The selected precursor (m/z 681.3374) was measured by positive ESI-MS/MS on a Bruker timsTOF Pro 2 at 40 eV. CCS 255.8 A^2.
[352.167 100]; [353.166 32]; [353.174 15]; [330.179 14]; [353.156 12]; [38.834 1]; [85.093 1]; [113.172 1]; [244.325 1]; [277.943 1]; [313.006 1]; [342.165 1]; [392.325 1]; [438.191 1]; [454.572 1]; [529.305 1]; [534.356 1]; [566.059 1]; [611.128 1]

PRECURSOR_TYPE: [2M+Na]+
Formula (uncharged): C18H23N3O3
What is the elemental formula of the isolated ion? C36H46N6NaO6+
